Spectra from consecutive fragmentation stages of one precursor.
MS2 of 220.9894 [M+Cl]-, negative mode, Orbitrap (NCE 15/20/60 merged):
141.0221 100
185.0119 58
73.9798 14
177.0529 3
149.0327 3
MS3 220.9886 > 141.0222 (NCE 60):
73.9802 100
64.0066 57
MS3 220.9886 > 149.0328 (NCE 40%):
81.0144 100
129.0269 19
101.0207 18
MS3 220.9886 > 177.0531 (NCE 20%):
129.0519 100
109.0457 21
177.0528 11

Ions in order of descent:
C7H7Cl2N2O2- -(CHClO2)-> C6H6ClN2-
- Which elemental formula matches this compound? C7H7ClN2O2
- Propose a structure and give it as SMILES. O=C(O)c1n[nH]c(C2CC2)c1Cl
